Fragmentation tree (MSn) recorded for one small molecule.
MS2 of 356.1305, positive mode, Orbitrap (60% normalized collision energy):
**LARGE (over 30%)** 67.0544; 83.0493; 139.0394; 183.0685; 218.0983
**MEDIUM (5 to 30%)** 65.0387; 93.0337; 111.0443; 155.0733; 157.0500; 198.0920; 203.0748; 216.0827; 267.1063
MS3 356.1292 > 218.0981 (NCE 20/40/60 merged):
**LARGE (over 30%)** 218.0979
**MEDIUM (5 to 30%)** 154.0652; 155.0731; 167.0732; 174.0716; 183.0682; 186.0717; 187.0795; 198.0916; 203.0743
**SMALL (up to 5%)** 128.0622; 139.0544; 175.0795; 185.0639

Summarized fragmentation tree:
C20H19FNO4+ -(C7H6O3)-> C13H13FNO+
Which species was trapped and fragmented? [M+H]+
Which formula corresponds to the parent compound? C20H18FNO4
Structure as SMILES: COc1cccc(-c2ccc(NC(=O)C3=C(C(=O)O)CCC3)c(F)c2)c1
Identify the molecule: Vidofludimus
